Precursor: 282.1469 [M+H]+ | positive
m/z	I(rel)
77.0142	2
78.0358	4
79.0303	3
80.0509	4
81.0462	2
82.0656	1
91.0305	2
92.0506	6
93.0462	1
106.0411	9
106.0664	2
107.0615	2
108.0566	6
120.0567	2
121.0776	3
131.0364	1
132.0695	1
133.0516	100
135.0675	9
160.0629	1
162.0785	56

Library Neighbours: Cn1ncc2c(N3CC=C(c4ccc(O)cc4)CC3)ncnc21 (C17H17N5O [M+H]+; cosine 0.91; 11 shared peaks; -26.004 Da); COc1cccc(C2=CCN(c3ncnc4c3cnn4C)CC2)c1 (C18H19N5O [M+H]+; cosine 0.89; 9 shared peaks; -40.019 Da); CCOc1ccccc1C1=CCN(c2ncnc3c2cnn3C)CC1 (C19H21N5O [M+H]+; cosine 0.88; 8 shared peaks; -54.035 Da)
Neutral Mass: 281.1389
Formula: C14H15N7
Fragments: 162.0785 C7H8N5+; 135.0675 C6H7N4+; 133.0516 C6H5N4+; 92.0506 C6H6N+; 78.0358 C5H4N+
Smiles: Cc1ncc2c(n1)CCN(c1ncnc3c1cnn3C)C2
Instrument: Bruker timsTOF Pro 2
Collision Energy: 60 eV
Ccs: 167.2
